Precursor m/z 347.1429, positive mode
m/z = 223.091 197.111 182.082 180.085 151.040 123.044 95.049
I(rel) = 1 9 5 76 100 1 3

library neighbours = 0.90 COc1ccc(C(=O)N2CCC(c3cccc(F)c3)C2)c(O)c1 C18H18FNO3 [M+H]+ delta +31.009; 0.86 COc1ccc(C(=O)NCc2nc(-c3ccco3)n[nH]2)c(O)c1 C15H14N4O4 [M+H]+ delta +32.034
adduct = [M+H]+
neutral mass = 346.1351
formula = C18H22N2O3S
fragments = 197.111 C10H17N2S+, 182.082 C9H12NO3+, 180.085 C10H14NS+, 151.040 C8H7O3+, 95.049 C6H7O+
name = 2-hydroxy-4-methoxy-N-[3-(4,5,6,7-tetrahydro-1,3-benzothiazol-2-yl)propyl]benzamide
smiles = COc1ccc(C(=O)NCCCc2nc3c(s2)CCCC3)c(O)c1
instrument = Bruker timsTOF Pro 2
collision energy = 40 eV
ccs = 185.4
